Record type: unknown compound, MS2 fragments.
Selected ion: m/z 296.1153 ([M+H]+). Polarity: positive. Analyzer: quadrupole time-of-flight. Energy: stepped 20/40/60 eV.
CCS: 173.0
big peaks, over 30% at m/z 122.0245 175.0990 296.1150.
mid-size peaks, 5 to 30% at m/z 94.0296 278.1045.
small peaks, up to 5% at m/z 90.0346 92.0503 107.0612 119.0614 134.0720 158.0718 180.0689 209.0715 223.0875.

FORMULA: C15H13N5O2
SMILES: Cc1nc(-c2cccc(NC(=O)c3cccnc3O)c2)n[nH]1
